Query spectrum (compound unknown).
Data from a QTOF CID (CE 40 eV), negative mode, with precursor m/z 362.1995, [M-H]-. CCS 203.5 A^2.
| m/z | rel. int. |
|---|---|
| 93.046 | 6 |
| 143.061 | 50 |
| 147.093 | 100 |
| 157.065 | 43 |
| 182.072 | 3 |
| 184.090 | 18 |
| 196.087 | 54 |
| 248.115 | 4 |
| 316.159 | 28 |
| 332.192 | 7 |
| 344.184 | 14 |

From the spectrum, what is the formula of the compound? C21H25N5O
What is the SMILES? OCCn1nc(-c2ccccc2)cc1NCc1ccc(N2CCCC2)nc1
